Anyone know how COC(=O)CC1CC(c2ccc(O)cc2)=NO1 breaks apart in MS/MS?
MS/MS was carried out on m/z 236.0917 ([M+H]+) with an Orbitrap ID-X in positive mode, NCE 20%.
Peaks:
43.0179,97 "C2H3O+"
61.0283,114 "C2H5O2+"
71.0126,45 "C3H3O2+"
103.0389,284 "C4H7O3+"
107.0491,41
134.0600,453 "C8H8NO+"
176.0708,34 "C10H10NO2+"
186.0551,94 "C11H8NO2+"
218.0813,999 "C12H12NO3+"
236.0921,38 "C12H14NO4+"
